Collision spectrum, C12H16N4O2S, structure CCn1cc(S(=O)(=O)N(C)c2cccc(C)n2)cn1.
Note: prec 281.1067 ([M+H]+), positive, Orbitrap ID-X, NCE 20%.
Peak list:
S > 30 %:
122.084 [C7H10N2+]	281.107 [C12H17N4O2S+]
M 5–30 %:
94.065 [C6H8N+]	121.076 [C7H9N2+]	159.022 [C5H7N2O2S+]
W ≤ 5 %:
137.071	185.038 [C7H9N2O2S+]
